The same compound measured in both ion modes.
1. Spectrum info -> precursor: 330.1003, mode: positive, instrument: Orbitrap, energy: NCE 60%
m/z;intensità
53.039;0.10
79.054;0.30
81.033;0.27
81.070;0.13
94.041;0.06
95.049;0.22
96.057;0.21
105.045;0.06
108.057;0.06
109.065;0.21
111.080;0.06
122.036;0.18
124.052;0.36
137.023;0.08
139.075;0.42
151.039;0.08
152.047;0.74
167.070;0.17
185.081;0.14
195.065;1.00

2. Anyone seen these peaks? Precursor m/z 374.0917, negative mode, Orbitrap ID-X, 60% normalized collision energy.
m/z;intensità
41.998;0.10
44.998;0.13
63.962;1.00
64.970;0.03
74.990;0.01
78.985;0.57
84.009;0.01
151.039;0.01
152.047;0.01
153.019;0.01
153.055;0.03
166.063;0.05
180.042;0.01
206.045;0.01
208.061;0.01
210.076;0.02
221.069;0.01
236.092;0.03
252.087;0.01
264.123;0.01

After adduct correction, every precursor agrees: 329.0930 from 330.1003 as [M+H]+; 329.0935 from 374.0917 as [M+HCOO]-.
FORMULA	C14H19NO6S
FRAGMENTS	from the [M+H]+ precursor, 195.065 C10H11O4+, 152.047 C8H8O3+, 139.075 C8H11O2+, 124.052 C7H8O2+, 81.033 C5H5O+
SMILES	COc1cc(C(=O)NC2CCS(=O)(=O)C2)cc(OC)c1OC
